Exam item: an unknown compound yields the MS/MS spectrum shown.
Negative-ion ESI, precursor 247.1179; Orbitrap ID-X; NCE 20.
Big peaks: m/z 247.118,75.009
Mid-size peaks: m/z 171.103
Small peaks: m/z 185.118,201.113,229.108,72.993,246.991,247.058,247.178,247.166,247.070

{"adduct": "[M-H]-", "neutral_mass": "248.1260", "formula": "C11H20O6", "groups": "carboxylic acid; alcohol; long alkyl chain", "smiles": "C(CCCCCC(O)C(O)C(=O)O)CC(=O)O"}
